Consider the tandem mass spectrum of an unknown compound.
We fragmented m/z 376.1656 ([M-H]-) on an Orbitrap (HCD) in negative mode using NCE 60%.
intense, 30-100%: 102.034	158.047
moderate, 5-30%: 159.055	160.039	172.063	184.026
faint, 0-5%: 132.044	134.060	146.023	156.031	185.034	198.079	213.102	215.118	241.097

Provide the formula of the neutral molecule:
C22H23N3O3
Top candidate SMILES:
CC(C)Cn1nc(CC(=O)NCC(=O)c2ccccc2)c2ccccc2c1=O
Identified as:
EiM08-38448
